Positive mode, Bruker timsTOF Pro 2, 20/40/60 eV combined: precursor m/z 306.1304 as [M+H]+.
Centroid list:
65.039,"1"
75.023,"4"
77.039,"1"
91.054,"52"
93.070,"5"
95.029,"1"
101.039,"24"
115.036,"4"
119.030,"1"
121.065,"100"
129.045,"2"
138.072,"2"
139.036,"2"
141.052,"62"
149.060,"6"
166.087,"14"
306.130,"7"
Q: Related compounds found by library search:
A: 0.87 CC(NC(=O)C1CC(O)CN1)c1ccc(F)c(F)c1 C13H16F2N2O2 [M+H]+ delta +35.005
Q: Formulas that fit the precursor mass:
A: C17H17F2NO2 (+1.3 ppm), C11H19N3O7 (+2.7 ppm), C9H21F2N3O4S (+3.4 ppm), C11H22ClF2NO4 (+8.5 ppm); 36 CHNOPSFCl formulas within 10 ppm
Q: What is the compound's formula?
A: C17H17F2NO2
Q: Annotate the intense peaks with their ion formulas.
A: 141.052 C8H7F2+; 121.065 C8H9O+; 91.054 C7H7+
Q: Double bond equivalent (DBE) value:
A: 9
Q: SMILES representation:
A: c1(OC)ccccc1CC(=O)NC(C)c1ccc(F)c(F)c1
